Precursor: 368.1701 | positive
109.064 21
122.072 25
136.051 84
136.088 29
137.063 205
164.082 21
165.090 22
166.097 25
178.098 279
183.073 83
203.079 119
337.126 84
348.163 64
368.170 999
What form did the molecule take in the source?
[M+H]+
Possible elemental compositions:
C17H20F3N5O (+2.3 ppm), C13H25F4NO6 (+2.8 ppm), C17H23F2N5S (-3.8 ppm), C22H25NO2S (+6.1 ppm), C14H24F3N5OS (-6.9 ppm); 57 CHNOPSFCl formulas within 10 ppm
Molecular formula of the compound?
C17H20F3N5O
In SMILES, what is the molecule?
c1cnc(N(C)CC2CCc3nc(C(F)(F)F)cn3C2)c(=O)n1C1CC1
Which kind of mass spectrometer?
Bruker timsTOF Pro 2
Energy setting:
stepped 20/40/60 eV
Collision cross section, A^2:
176.8
